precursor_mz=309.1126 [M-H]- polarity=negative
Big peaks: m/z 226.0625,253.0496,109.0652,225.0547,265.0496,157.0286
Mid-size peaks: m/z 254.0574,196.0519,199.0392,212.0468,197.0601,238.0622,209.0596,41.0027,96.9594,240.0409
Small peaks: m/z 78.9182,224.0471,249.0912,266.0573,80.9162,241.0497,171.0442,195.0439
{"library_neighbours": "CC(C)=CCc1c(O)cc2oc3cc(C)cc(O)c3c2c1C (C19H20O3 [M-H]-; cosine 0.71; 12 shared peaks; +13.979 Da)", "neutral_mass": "310.1205", "candidate_formulas": "C13H19N4O3P (+1.3 ppm), C17H20F2OS (-1.3 ppm), C19H18O4 (-2.0 ppm), C12H18N6O2S (-4.3 ppm), C9H19ClF4N4O (+4.9 ppm); 22 CHNOPSFCl formulas within 5 ppm", "formula": "C19H18O4", "precursor_ion": "C19H17O4-", "fragments": "254.0574 C15H10O4-; 253.0496 C15H9O4-; 226.0625 C14H10O3-; 225.0547 C14H9O3-; 196.0519 C13H8O2-", "rdbe": "11", "np_class": "Shikimates and Phenylpropanoids / Isoflavonoids", "smiles": "CC(C)=CCc1c(O)cc(-c2cc3ccc(O)cc3o2)cc1O", "name": "Moracin C", "reported_from": "Morus alba, Morus cathayana, Morus wittiorum, Morus nigra and 1 more", "instrument": "Orbitrap ID-X", "collision_energy": "NCE 60"}
